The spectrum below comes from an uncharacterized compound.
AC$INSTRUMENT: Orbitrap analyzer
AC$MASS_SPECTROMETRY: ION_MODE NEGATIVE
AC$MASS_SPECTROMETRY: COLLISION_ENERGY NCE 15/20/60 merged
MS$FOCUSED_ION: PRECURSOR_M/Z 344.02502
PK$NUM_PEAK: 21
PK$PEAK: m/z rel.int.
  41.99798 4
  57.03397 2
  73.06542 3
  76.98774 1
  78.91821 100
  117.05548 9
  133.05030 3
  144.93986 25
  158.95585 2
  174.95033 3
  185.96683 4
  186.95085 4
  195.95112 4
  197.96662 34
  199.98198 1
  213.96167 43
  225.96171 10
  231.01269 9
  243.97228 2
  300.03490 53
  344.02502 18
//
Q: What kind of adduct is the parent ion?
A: [M-H]-
Q: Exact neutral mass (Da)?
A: 345.0324
Q: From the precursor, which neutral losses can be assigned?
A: CO2 (carbon dioxide) to 300.03490
Q: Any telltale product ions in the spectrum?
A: 78.91821 = bromide, 41.99798 = cyanate
Q: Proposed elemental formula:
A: C12H16BrN3O4
Q: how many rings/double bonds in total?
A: 6
Q: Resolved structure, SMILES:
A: c1(Br)nc2n(c1C(=O)O)CCN(C(=O)OC(C)(C)C)C2
